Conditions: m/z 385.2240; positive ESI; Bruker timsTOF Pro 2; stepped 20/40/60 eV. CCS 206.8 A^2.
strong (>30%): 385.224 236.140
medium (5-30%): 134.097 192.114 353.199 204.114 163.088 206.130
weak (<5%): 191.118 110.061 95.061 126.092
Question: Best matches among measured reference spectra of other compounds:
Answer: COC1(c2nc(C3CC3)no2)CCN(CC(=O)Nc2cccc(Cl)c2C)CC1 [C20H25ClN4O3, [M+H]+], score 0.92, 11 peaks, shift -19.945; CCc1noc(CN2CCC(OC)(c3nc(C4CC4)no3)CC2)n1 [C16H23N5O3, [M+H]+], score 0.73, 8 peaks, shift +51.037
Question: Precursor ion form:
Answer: [M+H]+
Question: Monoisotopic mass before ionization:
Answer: 384.2161
Question: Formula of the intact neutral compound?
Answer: C21H28N4O3
Question: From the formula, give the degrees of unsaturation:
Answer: 10
Question: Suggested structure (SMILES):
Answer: CCc1cccc(NC(=O)CN2CCC(OC)(c3nc(C4CC4)no3)CC2)c1
